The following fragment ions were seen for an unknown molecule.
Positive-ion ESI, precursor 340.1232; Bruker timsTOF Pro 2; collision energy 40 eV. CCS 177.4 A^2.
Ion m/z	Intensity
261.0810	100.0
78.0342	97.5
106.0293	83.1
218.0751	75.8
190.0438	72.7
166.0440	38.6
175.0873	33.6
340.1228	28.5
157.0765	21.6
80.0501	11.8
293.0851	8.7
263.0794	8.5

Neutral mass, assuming [M+H]+: 340.1232 - 1.0073 = 339.1159 Da.
Considering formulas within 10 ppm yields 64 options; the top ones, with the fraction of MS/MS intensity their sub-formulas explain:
C17H17N5OS +1.6 ppm, 100%
C14H18FN5O2S -1.8 ppm, 98%
C14H15F2N5O3 +4.8 ppm, 98%
Assigned: C17H17N5OS; ppm error +1.6; rings + double bonds 12.
The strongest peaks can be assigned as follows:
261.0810 C12H13N4OS+, loss of C5H5N
218.0751 C11H12N3S+, loss of C6H6N2O
190.0438 C9H8N3S+, loss of C8H10N2O
106.0293 C6H4NO+, loss of C11H14N4S
78.0342 C5H4N+, loss of C12H14N4OS
Record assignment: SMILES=Cc1csc2ncnc(NC3CCN(C(=O)c4ccccn4)C3)c12; formula=C17H17N5OS
